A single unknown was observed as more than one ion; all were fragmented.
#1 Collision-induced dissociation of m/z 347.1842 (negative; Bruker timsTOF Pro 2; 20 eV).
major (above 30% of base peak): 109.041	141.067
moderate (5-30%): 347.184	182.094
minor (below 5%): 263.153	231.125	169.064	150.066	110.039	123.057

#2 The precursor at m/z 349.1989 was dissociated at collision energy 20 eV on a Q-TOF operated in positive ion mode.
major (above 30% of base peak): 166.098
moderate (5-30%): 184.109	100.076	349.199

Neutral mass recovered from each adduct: 348.1915 from 347.1842 as [M-H]-; 348.1916 from 349.1989 as [M+H]+.
- Suggest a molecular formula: C16H24N6O3
- Fragment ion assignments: from the [M-H]- precursor, 263.153 C13H19N4O2-; 231.125 C12H15N4O-; 182.094 C8H12N3O2-; 141.067 C6H9N2O2-; 109.041 C5H5N2O-
- Proposed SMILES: CCCc1cc(NC(=O)N2CC(OC)CC2c2nc(C)no2)n(C)n1
